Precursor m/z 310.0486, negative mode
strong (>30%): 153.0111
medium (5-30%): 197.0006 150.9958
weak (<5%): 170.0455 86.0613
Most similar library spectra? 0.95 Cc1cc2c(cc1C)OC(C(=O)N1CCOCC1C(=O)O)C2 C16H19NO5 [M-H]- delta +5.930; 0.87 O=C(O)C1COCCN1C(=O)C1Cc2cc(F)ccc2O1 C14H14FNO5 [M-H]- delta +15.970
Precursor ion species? [M-H]-
Composition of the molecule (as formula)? C14H14ClNO5
Write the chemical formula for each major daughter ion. 170.0455 C7H8NO4-; 153.0111 C8H6ClO-; 150.9958 C8H4ClO-
Hydrogen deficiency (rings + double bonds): 8
Moieties: carboxylic acid; amide; benzene ring; morpholine; aryl chloride
Candidate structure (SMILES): O=C(O)C1COCCN1C(=O)C1Cc2cc(Cl)ccc2O1
Instrument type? Bruker timsTOF Pro 2
Energy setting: 40 eV
Collision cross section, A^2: 179.5
